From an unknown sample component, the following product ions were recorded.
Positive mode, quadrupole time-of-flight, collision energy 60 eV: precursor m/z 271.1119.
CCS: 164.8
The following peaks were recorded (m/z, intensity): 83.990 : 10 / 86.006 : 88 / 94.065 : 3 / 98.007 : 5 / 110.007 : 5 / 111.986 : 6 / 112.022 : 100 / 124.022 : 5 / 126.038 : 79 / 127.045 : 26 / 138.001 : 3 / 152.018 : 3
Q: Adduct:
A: [M+H]+
Q: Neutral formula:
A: C12H18N2O3S
Q: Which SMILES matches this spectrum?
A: CC(C)(C)c1ncc(C(=O)NCCCC(=O)O)s1
Q: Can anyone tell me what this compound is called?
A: 4-[(2-tert-butyl-1,3-thiazol-5-yl)formamido]butanoic acid
